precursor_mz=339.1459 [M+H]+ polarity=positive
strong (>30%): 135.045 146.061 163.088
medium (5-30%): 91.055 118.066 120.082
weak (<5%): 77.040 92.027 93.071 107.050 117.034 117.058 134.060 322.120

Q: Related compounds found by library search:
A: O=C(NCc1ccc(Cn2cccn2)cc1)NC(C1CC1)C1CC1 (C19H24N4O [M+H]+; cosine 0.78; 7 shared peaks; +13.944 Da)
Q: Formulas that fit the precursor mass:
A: C10H20ClFN8O2 (+1.3 ppm), C18H18N4O3 (+2.2 ppm), C13H27ClN4S2 (+6.1 ppm), C15H28ClO4P (-8.1 ppm); 53 CHNOPSFCl formulas within 10 ppm
Q: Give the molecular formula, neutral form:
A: C18H18N4O3
Q: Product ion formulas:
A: 163.088 C9H11N2O+; 146.061 C9H8NO+; 120.082 C8H10N+
Q: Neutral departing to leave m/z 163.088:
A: C9H8N2O2
Q: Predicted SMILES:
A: Cc1cc(NCc2noc(-c3ccc(OC)cc3)n2)ccc1C(N)=O
Q: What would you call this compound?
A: 4-({[5-(4-methoxyphenyl)-1,2,4-oxadiazol-3-yl]methyl}amino)-2-methylbenzamide
Q: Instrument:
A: Bruker timsTOF Pro 2
Q: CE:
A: 40 eV
Q: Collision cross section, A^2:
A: 192.2
